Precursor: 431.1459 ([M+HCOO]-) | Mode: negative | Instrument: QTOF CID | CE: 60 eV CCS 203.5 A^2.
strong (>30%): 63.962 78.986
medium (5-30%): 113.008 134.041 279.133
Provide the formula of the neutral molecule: C18H24F2N2O3S
Proposed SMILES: CC1CS(=O)(=O)CC1NC(=O)N1CCC(Cc2c(F)cccc2F)CC1
